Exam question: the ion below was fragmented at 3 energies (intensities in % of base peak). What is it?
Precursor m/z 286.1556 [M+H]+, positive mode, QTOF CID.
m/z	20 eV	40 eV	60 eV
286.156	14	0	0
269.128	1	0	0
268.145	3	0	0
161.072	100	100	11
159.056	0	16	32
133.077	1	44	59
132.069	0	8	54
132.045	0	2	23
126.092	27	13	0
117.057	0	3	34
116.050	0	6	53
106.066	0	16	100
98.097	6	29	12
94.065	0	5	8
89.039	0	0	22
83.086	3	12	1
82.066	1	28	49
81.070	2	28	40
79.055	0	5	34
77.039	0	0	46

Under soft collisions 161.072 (C9H9N2O+) leads; under hard collisions 106.066 (C7H8N+) leads.
FRAGMENTS: 161.072 C9H9N2O+; 159.056 C9H7N2O+; 133.077 C8H9N2+; 132.069 C8H8N2+; 132.045 C8H6NO+; 126.092 C7H12NO+; 117.057 C8H7N+; 116.050 C8H6N+
FORMULA: C16H19N3O2
SMILES: NC1CCCCC1C(=O)Nc1ccc(-c2cnco2)cc1
NAME: rac-(1R,2S)-2-amino-N-[4-(1,3-oxazol-5-yl)phenyl]cyclohexane-1-carboxamide
